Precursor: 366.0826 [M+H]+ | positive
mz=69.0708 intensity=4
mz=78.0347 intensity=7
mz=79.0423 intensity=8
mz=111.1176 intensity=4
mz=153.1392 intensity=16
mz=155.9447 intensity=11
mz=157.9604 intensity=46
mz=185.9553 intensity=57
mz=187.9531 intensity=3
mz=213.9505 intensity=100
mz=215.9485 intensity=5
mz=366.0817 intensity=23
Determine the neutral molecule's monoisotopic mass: 365.0739. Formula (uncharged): C16H20BrN3O2. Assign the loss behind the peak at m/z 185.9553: C10H16N2O. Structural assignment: CC1CC(C)CC(c2noc(Cn3cc(Br)ccc3=O)n2)C1. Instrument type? Bruker timsTOF Pro 2. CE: stepped 20/40/60 eV. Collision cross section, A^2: 183.1.
